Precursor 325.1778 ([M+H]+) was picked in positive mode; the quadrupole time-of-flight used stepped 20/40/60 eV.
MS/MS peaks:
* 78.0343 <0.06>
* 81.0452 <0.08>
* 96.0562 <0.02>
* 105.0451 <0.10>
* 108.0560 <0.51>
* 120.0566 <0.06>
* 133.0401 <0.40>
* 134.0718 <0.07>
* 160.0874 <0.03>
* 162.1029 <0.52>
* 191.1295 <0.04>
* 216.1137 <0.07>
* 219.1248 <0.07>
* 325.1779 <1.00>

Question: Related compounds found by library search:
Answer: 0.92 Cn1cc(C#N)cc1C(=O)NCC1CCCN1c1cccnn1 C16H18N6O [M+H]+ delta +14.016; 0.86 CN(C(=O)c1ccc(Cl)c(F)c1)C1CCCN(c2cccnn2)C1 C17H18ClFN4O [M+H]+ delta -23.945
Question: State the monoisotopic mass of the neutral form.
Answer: 324.1699
Question: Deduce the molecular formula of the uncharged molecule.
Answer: C17H20N6O
Question: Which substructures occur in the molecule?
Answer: amide, nitrile, pyrrolidine
Question: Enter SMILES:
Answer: CN(CC1CCCN1c1cccnn1)C(=O)c1cc(C#N)cn1C
